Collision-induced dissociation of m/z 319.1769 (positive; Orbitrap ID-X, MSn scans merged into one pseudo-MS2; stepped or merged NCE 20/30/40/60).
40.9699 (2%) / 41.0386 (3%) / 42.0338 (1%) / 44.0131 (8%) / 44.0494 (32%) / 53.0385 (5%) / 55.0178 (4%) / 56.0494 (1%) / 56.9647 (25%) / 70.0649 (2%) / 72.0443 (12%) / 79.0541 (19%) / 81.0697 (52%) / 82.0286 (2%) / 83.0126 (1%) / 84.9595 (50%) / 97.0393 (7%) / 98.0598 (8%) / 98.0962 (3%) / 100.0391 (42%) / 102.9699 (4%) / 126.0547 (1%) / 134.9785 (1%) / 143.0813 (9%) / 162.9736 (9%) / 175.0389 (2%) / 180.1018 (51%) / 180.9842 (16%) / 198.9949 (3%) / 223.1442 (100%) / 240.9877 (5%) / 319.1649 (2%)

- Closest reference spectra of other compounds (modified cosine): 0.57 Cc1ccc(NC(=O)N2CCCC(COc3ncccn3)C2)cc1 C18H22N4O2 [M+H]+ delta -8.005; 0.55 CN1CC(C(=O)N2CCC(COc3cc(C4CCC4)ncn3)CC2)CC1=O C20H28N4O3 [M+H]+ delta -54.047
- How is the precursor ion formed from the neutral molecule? [M+H]+
- Which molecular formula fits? C16H22N4O3
- Peak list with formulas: 223.1442 C12H19N2O2+; 180.1018 C10H14NO2+; 81.0697 C6H9+
- Functional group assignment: amide; lactam; pyrimidine
- Top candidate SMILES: CN1CC(C(=O)NC2CCC(Oc3ncccn3)CC2)CC1=O
